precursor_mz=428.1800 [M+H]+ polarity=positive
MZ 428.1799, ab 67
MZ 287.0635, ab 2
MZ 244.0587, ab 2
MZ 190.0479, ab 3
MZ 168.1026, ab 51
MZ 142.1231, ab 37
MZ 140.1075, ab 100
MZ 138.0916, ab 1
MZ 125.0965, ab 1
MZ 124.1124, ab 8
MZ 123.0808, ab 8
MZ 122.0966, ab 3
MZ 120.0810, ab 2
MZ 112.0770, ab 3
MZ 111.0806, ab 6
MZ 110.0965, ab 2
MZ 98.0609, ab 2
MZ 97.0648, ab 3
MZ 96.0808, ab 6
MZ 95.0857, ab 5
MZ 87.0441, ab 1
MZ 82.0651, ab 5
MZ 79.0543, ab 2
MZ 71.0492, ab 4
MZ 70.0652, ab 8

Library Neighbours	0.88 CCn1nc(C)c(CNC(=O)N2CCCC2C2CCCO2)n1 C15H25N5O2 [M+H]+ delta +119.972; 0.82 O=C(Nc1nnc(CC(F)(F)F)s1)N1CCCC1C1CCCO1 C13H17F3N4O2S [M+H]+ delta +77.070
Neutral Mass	427.1719
Formula	C20H24F3N3O4
Fragments	142.1231 C8H16NO+, 140.1075 C8H14NO+, 124.1124 C8H14N+, 123.0808 C8H11O+, 111.0806 C7H11O+, 96.0808 C6H10N+, 95.0857 C7H11+, 70.0652 C4H8N+
Smiles	O=C1C(NC(=O)N2CCCC2C2CCCO2)CCN1c1cccc(OC(F)(F)F)c1
Instrument	Bruker timsTOF Pro 2
Collision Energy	stepped 20/40/60 eV
Ccs	199.0
